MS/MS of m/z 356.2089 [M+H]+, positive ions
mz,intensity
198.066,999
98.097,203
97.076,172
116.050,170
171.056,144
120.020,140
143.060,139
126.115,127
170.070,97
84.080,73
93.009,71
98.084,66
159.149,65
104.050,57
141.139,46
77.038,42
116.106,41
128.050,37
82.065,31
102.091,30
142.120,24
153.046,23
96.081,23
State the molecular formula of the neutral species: C19H25N5O2
Motif-indicating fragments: 77.038 = phenyl
Identify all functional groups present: alcohol, tertiary amine, urea, benzene ring, piperazine, pyrimidine
SMILES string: CC(O)CN1CCN(C(=O)Nc2cnc(-c3ccccc3)nc2)C(C)C1
MS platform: Bruker timsTOF Pro 2
Which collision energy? 60 eV
CCS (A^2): 195.6
